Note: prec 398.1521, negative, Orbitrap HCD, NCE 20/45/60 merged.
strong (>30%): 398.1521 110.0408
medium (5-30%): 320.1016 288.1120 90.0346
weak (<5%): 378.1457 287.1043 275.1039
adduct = [M-H]-
formula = C22H18FN7
smiles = Cc1cccc(-c2[nH]c(CNc3ccccc3F)nc2-c2ccc3ncnn3c2)n1
name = vactosertib
